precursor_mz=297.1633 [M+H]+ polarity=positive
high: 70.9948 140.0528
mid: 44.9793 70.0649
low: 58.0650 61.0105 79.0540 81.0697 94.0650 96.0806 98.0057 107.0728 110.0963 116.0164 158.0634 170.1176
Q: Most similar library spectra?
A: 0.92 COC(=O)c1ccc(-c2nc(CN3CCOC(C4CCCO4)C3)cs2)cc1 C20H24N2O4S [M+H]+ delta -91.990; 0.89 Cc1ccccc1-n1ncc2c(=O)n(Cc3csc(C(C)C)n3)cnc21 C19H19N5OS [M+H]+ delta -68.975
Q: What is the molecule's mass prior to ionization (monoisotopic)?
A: 296.1558
Q: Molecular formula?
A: C15H24N2O2S
Q: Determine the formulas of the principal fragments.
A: 140.0528 C7H10NS+; 96.0806 C6H10N+; 70.0649 C4H8N+
Q: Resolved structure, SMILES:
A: CC(C)c1nc(CN2CCCC(CCC(=O)O)C2)cs1
Q: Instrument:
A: Orbitrap ID-X
Q: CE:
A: NCE 60
